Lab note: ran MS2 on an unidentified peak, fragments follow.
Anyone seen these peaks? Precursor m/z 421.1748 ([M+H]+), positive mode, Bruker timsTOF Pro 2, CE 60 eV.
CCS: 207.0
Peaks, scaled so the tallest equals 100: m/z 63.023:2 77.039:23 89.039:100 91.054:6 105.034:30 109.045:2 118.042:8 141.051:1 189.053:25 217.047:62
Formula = C22H23F3N2O3
Smiles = O=C(NC1CCN(C(=O)c2ccc(COCC(F)(F)F)cc2)CC1)c1ccccc1
